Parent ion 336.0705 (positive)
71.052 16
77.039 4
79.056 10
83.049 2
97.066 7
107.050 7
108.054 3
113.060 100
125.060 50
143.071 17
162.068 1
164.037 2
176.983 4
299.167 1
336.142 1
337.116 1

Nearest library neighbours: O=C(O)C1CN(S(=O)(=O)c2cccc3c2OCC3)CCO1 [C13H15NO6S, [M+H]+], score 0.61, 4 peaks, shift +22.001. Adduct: [M+H]+. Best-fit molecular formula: C13H15F2NO5S. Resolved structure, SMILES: O=C(O)CC1(NS(=O)(=O)c2ccc(F)c(F)c2)CCOCC1. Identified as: 2-[4-(3,4-difluorobenzenesulfonamido)oxan-4-yl]acetic acid. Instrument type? Bruker timsTOF Pro 2. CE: 20 eV. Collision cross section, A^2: 175.5.
